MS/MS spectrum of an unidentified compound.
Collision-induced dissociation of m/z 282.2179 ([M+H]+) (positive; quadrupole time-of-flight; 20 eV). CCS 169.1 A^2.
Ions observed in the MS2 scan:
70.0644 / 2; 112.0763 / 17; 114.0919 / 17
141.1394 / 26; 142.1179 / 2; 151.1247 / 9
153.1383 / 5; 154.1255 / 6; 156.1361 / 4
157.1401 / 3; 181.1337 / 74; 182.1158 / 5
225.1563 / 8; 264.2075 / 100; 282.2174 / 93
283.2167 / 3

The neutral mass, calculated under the [M+H]+ assumption, is 282.2179 - 1.0073 = 281.2106 Da.
6 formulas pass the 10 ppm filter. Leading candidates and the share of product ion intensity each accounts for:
C15H27N3O2 +1.1 ppm, 91%
C8H27N9S -1.4 ppm, 11%
C12H28FN3O3 -3.0 ppm, 39%
C8H24FN9O +6.5 ppm, 84%
C13H26F3N3 +9.7 ppm, 16%
The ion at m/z 153.1383 discriminates the candidates: C15H27N3O2 gives C9H17N2+, while C8H24FN9O offers no subformula.
Most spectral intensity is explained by C15H27N3O2; it sits at +1.1 ppm with RDBE 4.
What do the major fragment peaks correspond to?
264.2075 C15H26N3O+, loss of water (H2O)
181.1337 C10H17N2O+, loss of C5H11NO
153.1383 C9H17N2+, loss of C6H11NO2
151.1247 C9H15N2+, loss of C6H13NO2
141.1394 C8H17N2+, loss of C7H11NO2
114.0919 C6H12NO+, loss of C9H16N2O
112.0763 C6H10NO+, loss of C9H18N2O
Fragment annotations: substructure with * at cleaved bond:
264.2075 *CCCC(*)CNCC(=O)N(CC1CCCN1)C1CC1
181.1337 *CC(=O)N(CC1CCCN1)C1CC1
141.1394 *N(CC1CCCN1)C1CC1
114.0919 *CNCC1CCCO1
In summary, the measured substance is O=C(CNCC1CCCO1)N(CC1CCCN1)C1CC1, of composition C15H27N3O2.
